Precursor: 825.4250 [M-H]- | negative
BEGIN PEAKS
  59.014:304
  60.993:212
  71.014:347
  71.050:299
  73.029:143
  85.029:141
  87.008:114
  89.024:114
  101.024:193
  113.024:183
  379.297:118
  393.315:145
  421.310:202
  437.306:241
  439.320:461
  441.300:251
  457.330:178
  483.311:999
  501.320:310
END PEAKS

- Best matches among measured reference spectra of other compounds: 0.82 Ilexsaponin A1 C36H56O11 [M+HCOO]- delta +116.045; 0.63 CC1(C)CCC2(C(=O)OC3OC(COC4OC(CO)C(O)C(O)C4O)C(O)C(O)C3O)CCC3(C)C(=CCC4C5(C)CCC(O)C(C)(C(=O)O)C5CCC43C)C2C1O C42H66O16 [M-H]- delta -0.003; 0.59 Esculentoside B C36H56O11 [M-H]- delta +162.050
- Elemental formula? C42H66O16
- Which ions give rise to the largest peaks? 483.311 C30H43O5-, 439.320 C29H43O3-, 71.014 C3H3O2-
- SMILES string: CC1CCC2(C(=O)OC3OC(COC4OC(CO)C(O)C(O)C4O)C(O)C(O)C3O)CCC3(C)C(=CCC4C5(C)CCC(O)C(C)(C(=O)O)C5CCC43C)C2C1(C)O
- Instrument: Orbitrap ID-X
- Collision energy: NCE 60%
